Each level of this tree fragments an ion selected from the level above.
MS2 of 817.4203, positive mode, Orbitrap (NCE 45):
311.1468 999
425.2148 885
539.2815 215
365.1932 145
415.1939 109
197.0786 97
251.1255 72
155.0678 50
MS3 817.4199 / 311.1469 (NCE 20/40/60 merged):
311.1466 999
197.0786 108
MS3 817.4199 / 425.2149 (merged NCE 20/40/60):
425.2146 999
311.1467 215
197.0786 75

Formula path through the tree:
C38H66NaO17+, minus C24H42O11 gives C14H24NaO6+
C38H66NaO17+, minus C18H32O9 gives C20H34NaO8+
- Anyone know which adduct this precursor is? [M+Na]+
- Molecular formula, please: C38H66O17
- What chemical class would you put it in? Carboxylic acids and derivatives / Hexacarboxylic acids and derivatives
- Any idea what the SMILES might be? CCC(C)C(OC(C)=O)C(=O)OC(C(=O)OC(C(=O)OC(C(=O)OC(C(=O)OCC(O)C(O)C(O)C(O)CO)C(C)CC)C(C)CC)C(C)CC)C(C)CC
